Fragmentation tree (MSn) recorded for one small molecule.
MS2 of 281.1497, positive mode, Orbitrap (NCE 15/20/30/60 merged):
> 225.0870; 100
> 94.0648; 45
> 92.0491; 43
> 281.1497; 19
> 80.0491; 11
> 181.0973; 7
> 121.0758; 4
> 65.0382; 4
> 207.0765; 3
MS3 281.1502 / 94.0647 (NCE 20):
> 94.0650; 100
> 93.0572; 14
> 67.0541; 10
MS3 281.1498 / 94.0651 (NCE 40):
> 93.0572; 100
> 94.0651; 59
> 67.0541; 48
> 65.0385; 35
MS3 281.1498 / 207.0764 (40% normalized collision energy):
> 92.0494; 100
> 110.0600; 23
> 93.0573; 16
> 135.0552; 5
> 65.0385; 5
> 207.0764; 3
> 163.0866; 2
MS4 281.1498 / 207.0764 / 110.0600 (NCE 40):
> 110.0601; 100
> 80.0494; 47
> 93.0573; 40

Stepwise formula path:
C14H21N2O4+, minus C8H13NO4 gives C6H8N+
C14H21N2O4+, minus C8H13NO4 gives C6H8N+
C14H21N2O4+, minus C4H10O gives C10H11N2O3+, minus C4H3NO2 gives C6H8NO+
Adduct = [M+H]+
Formula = C14H20N2O4
Smiles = CC(C)(C)OC(=O)N(CCC(=O)O)Cc1cccnc1
